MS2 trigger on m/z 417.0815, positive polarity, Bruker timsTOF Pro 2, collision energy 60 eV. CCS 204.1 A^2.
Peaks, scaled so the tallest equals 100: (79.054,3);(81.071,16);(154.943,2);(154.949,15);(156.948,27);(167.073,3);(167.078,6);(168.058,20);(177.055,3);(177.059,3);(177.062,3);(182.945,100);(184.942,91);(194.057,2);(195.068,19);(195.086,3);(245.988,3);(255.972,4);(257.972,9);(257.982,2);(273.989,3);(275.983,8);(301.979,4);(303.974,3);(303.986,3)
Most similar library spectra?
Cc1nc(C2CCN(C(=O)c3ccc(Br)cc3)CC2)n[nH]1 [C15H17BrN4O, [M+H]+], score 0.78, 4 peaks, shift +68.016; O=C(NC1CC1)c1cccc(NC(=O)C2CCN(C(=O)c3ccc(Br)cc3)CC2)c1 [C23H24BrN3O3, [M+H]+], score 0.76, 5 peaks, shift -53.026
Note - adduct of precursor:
[M+H]+
Neutral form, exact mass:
416.0736
From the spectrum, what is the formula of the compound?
C20H21BrN2O3
Major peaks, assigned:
195.068 C13H9NO+; 182.945 C7H4BrO+; 168.058 C12H8O+
Can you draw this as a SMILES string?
O=C(Nc1cccc(C(=O)NC2CCC(O)CC2)c1)c1cccc(Br)c1
